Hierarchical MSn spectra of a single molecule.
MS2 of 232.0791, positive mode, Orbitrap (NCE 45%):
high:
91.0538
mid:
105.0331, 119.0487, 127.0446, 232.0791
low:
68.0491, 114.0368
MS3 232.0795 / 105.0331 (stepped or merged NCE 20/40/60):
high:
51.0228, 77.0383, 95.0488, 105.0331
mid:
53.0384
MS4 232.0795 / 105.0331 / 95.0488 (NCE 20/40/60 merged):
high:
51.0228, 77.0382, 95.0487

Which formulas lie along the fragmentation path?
C13H14NOS+, minus C6H9NS gives C7H5O+
Adduct: [M]+
Formula: C13H14NOS+
Class: Organooxygen compounds / Carbonyl compounds
Name: Alagebrium
Smiles: Cc1sc[n+](CC(=O)c2ccccc2)c1C
